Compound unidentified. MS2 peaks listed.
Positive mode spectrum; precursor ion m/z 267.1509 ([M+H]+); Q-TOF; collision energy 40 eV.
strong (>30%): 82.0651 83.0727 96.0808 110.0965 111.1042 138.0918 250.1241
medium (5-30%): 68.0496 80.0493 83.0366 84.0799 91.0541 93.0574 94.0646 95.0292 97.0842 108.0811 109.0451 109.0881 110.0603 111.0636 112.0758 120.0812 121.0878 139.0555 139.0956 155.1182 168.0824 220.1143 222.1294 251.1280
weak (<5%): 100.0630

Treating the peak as [M+H]+ leaves a neutral of 267.1509 - 1.0073 = 266.1436 Da.
Neutral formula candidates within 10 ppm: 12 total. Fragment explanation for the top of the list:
C14H19FN2O2 +2.1 ppm, 90%
C14H22N2OS -6.2 ppm, 70%
C17H18N2O +6.4 ppm, 85%
C7H16F2N8O +7.9 ppm, 81%
Evidence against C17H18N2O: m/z 109.0451 is matched only by C7H6F+ from C14H19FN2O2.
C14H19FN2O2 explains the most fragment signal, so it is taken as the formula (+2.1 ppm, 6 rings plus double bonds).
Fragment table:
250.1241 C14H17FNO2+, loss of ammonia (H3N)
138.0918 C8H12NO+, loss of C6H8FNO
111.1042 C7H13N+, loss of C7H7FNO2
96.0808 C6H10N+, loss of C8H10FNO2
82.0651 C5H8N+, loss of C9H12FNO2
Observed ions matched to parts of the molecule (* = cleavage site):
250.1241 *C(=O)C1CCN(CCOc2ccc(F)cc2)CC1
138.0918 *CCN1CCC(C(*)=O)CC1
111.1042 *CCN1CCC(*)CC1
96.0808 *CN1CCC(*)CC1
Correct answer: NC(=O)C1CCN(CCOc2ccc(F)cc2)CC1 with formula C14H19FN2O2
